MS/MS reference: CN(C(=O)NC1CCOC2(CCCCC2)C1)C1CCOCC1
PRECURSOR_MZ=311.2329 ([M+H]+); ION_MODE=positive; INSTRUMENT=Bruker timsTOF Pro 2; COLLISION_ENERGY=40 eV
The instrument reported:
  67.0548 0.15 (C5H7+)
  71.0498 0.04 (C4H7O+)
  75.0559 0.06 (C2H7N2O+)
  77.0393 0.06 (C6H5+)
  79.0547 0.15 (C6H7+)
  81.0704 0.11 (C6H9+)
  83.0497 1.00 (C5H7O+)
  85.0653 0.35 (C5H9O+)
  91.0544 0.05 (C7H7+)
  93.0703 0.23 (C7H9+)
  107.0858 0.20 (C8H11+)
  109.1019 0.10 (C8H13+)
  116.1074 0.58 (C6H14NO+)
  135.1174 0.19 (C10H15+)
  142.0868 0.07 (C7H12NO2+)
  159.1130 0.05 (C7H15N2O2+)
